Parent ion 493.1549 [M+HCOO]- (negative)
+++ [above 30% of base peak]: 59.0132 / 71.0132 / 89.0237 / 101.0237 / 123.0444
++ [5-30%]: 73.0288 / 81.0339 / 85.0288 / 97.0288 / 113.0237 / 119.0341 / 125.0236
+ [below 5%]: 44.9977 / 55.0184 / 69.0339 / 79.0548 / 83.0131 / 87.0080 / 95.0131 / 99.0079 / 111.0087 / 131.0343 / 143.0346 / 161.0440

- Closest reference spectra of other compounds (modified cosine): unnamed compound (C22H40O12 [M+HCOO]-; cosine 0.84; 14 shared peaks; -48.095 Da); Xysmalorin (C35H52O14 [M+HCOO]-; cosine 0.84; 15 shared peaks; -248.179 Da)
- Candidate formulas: C16H25F5N4O3S (-0.1 ppm), C22H26FN2O5P (+0.8 ppm), C10H25ClF4N8O5 (-1.2 ppm), C11H29ClN10O3S2 (+2.9 ppm), C19H28O12 (-3.1 ppm); 120 CHNOPSFCl formulas within 5 ppm
- Anyone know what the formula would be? C19H28O12
- Fragment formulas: 123.0444 C7H7O2-, 71.0132 C3H3O2-, 59.0132 C2H3O2-
- Do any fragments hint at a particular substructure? 113.0237 = hexuronic-acid or hexose ring fragment, 59.0132 = acetate or sugar cross-ring ion
- Which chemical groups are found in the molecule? phenol, alcohol, glycoside, benzene ring
- Output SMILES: Cc1cc(O)cc(OC2OC(COC3OC(CO)C(O)C(O)C3O)C(O)C(O)C2O)c1
- Identify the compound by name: Orcinol gentiobioside
- Organisms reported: Curculigo orchioides, Curculigo breviscapa
- Instrument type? Orbitrap ID-X
- Energy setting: 60% (normalized)
